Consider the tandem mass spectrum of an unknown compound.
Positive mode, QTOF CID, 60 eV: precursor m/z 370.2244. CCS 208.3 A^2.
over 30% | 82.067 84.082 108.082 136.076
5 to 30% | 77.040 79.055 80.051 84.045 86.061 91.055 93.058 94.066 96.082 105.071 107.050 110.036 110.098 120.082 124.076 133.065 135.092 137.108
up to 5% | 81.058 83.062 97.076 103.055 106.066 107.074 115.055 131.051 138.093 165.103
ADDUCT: [M+H]+
FORMULA: C20H27N5O2
SMILES: Cc1c(C(=O)N2CCC(Oc3ccccc3)CC2)nnn1C1CCNCC1
